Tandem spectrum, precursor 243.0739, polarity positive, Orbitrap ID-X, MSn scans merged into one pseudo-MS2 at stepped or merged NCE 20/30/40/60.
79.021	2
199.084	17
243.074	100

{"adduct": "[M+Na]+", "formula": "C11H12N2O3", "fragments": "199.084 C10H12N2NaO+", "rdbe": "7", "smiles": "O=C(O)c1cccc(C(=O)N2CCCC2)n1", "name": "6-(pyrrolidine-1-carbonyl)pyridine-2-carboxylic acid"}
